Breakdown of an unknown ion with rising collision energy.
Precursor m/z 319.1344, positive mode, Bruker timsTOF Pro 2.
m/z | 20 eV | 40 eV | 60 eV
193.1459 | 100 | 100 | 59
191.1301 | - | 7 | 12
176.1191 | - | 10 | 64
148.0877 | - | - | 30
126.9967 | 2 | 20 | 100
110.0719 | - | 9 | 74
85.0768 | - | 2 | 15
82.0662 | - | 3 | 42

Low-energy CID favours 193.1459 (C10H17N4+), whereas high-energy CID favours 126.9967 (C4H3N2OS+).
{"adduct": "[M+H]+", "fragments": "193.1459 C10H17N4+, 191.1301 C10H15N4+, 176.1191 C10H14N3+, 148.0877 C8H10N3+, 126.9967 C4H3N2OS+, 110.0719 C5H8N3+, 85.0768 C4H9N2+, 82.0662 C5H8N+", "formula": "C14H18N6OS", "smiles": "s1ccnc1NC(=O)N1CCC(c2nnc3n2CCC3)CC1"}
